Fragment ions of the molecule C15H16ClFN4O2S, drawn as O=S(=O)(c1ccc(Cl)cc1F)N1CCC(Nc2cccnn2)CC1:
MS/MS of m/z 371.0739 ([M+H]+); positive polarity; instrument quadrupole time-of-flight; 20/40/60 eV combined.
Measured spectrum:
M/Z = 82.066,96.056,108.985,116.991,128.991,144.986,156.997,192.953,221.979,276.026,371.075
rel. int. = 2,14,3,5,20,27,6,52,10,15,100
label = C5H8N+,C4H6N3+,-,-,C6H3ClF+,-,-,C6H3ClFO2S+,C7H6ClFNO2S+,C11H12ClFNO2S+,C15H17ClFN4O2S+
